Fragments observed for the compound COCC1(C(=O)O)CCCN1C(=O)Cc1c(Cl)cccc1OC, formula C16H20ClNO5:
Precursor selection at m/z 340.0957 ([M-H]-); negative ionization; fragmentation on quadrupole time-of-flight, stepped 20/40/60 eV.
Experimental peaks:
(82.066, 5%) (158.083, 100%) (165.983, 14%) (181.007, 14%) (264.080, 6%) (340.096, 4%)
